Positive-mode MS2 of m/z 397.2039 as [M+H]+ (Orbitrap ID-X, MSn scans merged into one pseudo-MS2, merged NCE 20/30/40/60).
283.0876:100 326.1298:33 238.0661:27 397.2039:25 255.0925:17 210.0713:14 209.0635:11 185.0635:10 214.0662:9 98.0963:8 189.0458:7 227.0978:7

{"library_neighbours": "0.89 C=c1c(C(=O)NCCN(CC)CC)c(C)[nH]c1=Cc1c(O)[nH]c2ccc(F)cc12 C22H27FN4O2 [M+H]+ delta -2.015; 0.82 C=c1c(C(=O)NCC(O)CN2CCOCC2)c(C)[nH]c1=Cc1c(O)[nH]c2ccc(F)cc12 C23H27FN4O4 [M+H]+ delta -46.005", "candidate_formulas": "C22H25FN4O2 (+1.2 ppm), C12H23F3N10O2 (+2.2 ppm), C14H29FN6O4S (+2.8 ppm), C14H24N10O4 (-4.0 ppm); 39 CHNOPSFCl formulas within 5 ppm", "formula": "C22H25FN4O2", "name": "Toceranib", "smiles": "C(CN1CCCC1)NC(=O)c1c(C)[nH]c(C=C2C(=O)Nc3ccc(F)cc32)c1C"}
